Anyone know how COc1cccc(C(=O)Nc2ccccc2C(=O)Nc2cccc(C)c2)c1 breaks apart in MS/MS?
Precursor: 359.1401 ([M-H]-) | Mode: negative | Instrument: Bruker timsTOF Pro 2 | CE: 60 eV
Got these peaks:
(106.0660,100) C7H8N-
(92.0264,21) C6H4O-
(210.0551,13) C13H8NO2-
(182.0605,5) C12H8NO-
(325.0979,3) C21H13N2O2-
(118.0305,3) C7H4NO-
(236.0588,2) C14H8N2O2-
